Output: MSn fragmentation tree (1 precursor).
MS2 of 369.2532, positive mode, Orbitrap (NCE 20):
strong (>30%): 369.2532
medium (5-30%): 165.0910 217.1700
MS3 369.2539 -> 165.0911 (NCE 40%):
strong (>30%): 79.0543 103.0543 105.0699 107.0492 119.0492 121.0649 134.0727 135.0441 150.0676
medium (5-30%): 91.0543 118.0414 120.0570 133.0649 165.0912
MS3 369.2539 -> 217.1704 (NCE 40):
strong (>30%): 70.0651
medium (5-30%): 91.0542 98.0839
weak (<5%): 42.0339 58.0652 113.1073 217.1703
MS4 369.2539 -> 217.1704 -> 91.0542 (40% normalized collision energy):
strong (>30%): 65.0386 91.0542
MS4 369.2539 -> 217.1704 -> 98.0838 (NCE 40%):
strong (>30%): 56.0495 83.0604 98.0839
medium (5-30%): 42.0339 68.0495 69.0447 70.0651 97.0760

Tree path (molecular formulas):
C23H33N2O2+ -(C13H20N2)-> C10H13O2+
C23H33N2O2+ -(C9H12O2)-> C14H21N2+ -(C7H14N2)-> C7H7+
C23H33N2O2+ -(C9H12O2)-> C14H21N2+ -(C9H11)-> C5H10N2+
1. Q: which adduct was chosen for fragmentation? [M+H]+
2. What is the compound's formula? C23H32N2O2
3. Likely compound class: Benzenoids > Benzene and substituted derivatives > Phenylpropylamines
4. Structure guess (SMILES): COc1ccc(CCN2CCN(CCCc3ccccc3)CC2)cc1OC
5. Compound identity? Cutamesine
